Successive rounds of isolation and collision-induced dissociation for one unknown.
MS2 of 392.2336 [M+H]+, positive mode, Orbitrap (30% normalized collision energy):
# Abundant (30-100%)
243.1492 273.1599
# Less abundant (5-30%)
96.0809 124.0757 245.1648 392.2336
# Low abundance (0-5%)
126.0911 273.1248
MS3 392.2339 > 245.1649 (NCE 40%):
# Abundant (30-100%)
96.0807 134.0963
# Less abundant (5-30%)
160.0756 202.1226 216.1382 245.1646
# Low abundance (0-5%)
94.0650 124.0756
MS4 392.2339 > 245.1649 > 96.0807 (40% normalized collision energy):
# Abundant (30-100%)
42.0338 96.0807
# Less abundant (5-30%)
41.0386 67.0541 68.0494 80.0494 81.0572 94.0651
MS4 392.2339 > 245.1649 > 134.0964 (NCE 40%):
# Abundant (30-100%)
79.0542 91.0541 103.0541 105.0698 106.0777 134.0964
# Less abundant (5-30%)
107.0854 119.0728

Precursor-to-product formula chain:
C24H30N3O2+ -(C9H9NO)-> C15H21N2O+ -(C9H11NO)-> C6H10N+
C24H30N3O2+ -(C9H9NO)-> C15H21N2O+ -(C6H9NO)-> C9H12N+
Molecular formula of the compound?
C24H29N3O2
Canonical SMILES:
Cc1cc(C)cc(NC(=O)CN2CCC(C(=O)N3CCc4ccccc43)CC2)c1
